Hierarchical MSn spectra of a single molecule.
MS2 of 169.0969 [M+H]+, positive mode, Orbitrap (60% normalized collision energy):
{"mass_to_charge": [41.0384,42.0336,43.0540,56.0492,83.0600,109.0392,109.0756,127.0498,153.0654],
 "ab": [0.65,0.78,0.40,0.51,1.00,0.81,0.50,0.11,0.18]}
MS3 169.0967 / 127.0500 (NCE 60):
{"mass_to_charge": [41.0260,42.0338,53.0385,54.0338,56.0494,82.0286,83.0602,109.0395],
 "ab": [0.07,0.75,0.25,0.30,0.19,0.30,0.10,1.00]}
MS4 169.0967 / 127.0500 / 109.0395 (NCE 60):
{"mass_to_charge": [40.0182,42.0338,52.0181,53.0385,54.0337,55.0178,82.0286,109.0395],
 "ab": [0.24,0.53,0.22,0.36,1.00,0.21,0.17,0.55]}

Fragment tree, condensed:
C8H13N2O2+, minus C3H6 gives C5H7N2O2+, minus H2O gives C5H5N2O+
{"formula": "C8H12N2O2", "smiles": "CC(C)c1c(C(=O)O)cnn1C"}
